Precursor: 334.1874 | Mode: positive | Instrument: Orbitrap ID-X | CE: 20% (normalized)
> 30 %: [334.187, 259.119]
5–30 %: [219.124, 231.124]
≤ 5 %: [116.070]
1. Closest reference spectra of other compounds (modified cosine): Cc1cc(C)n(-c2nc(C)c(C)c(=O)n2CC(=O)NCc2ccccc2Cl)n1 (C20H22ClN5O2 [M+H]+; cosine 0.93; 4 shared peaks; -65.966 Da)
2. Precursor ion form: [M+H]+
3. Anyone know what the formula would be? C16H23N5O3
4. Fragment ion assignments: 259.119 C13H15N4O2+, 231.124 C12H15N4O+, 219.124 C11H15N4O+
5. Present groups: amide, methoxy, pyrazole, pyrimidine
6. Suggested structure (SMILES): CCc1cc(=O)n(CC(=O)NCCOC)c(-n2nc(C)cc2C)n1
